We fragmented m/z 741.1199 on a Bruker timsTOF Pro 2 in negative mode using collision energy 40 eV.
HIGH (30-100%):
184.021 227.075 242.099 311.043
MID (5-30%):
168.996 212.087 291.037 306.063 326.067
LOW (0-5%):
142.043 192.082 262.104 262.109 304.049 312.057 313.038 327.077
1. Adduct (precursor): [2M-H]-
2. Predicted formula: C16H15F2NO5S
3. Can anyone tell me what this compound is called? 2-{3-[(3,4-difluorophenyl)(methyl)sulfamoyl]-4-methoxyphenyl}acetic acid
4. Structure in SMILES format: COc1ccc(CC(=O)O)cc1S(=O)(=O)N(C)c1ccc(F)c(F)c1
